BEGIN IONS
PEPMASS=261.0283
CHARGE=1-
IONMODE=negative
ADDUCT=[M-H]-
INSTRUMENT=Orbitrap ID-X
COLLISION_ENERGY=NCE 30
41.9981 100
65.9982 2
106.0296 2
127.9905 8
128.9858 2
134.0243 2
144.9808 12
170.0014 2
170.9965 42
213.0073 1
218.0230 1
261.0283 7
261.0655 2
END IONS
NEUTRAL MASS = 262.0356
PRECURSOR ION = C9H10ClN2O5-
FRAGMENTS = 170.9965 C6H4ClN2O2-; 144.9808 C4H2ClN2O2-; 41.9981 CNO-
DIAGNOSTIC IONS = 41.9981 = cyanate
FORMULA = C9H11ClN2O5
RDBE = 5
GROUPS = alcohol; pyrimidine; aryl chloride
SMILES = O=c1[nH]c(=O)n(C2CC(O)C(CO)O2)cc1Cl
NAME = 5-Chloro-2'-deoxyuridine
